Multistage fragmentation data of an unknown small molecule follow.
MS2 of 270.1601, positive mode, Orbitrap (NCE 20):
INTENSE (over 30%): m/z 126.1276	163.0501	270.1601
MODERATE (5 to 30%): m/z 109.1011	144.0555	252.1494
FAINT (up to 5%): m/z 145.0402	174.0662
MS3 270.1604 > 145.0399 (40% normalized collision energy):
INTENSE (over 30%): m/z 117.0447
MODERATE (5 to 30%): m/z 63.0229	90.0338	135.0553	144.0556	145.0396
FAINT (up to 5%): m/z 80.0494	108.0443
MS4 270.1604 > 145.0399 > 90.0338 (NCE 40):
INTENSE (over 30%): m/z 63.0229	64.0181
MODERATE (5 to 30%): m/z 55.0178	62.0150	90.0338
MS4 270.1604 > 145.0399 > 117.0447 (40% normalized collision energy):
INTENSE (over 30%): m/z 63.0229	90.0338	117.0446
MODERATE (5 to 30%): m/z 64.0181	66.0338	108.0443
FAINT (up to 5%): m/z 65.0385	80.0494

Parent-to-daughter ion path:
C16H20N3O+ -(C8H15N)-> C8H5N2O+ -(C2HNO)-> C6H4N+
C16H20N3O+ -(C8H15N)-> C8H5N2O+ -(CO)-> C7H5N2+
Q: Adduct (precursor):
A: [M+H]+
Q: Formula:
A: C16H19N3O
Q: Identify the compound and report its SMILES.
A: O=C(c1c[nH]c2cccnc12)N1CCCC1C1CCC1
